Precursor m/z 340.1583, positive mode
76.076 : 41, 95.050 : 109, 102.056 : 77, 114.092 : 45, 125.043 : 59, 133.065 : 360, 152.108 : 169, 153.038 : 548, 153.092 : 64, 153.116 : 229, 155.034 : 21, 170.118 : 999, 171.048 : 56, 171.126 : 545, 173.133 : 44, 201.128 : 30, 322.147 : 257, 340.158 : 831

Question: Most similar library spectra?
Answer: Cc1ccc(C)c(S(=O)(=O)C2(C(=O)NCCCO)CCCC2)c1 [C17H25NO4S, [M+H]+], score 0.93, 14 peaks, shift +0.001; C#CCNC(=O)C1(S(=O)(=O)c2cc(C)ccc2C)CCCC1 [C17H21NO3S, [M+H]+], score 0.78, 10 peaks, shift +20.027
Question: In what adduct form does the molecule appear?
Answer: [M+H]+
Question: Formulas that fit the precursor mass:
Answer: C17H23ClFN3O (-1.0 ppm), C17H25NO4S (+1.8 ppm), C12H20F3N5O3 (-2.4 ppm); 42 CHNOPSFCl formulas within 10 ppm
Question: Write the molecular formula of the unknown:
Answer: C17H25NO4S
Question: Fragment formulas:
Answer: 322.147 C17H24NO3S+, 171.126 C9H17NO2+, 170.118 C9H16NO2+, 153.038 C8H9OS+, 133.065 C9H9O+
Question: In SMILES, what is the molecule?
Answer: Cc1ccc(C)c(S(=O)(=O)C2(C(=O)NC(C)CO)CCCC2)c1
Question: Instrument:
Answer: Bruker timsTOF Pro 2
Question: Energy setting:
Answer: 20 eV
Question: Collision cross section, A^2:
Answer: 176.3
